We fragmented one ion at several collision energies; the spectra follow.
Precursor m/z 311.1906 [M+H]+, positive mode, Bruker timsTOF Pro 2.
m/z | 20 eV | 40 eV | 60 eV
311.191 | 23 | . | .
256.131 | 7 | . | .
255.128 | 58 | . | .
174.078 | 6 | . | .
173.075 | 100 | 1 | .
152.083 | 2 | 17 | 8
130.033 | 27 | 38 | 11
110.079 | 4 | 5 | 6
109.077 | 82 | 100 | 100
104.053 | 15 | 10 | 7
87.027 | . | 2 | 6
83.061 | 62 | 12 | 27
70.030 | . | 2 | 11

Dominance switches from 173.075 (C7H13N2OS+) to 109.077 (C6H9N2+) across the collision energy range.
Molecular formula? C15H26N4OS. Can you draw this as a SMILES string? Cc1nn(C(C)(C)C)cc1C(C)NC(=O)N1CCSCC1.
